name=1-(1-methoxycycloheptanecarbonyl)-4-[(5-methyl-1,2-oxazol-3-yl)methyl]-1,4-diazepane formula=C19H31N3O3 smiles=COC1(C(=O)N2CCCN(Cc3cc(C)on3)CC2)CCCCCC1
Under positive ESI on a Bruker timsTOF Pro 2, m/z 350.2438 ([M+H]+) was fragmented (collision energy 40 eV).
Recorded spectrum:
m/z|RA|assignment
93.0706|3|C7H9+
95.0863|71|C7H11+
113.1081|13|C6H13N2+
123.0812|23|C8H11O+
127.1125|100|C8H15O+
180.1394|6|C11H18NO+
194.0933|3|C9H12N3O2+
196.1451|14|C10H18N3O+
CCS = 185.2
